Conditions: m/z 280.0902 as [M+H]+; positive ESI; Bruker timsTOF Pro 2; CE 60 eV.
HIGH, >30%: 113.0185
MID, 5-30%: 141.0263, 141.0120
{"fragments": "113.0185 C6H3F2+", "formula": "C13H11F2N3O2", "rdbe": "9", "smiles": "O=C(NCc1nc(C2CC2)no1)c1cccc(F)c1F"}
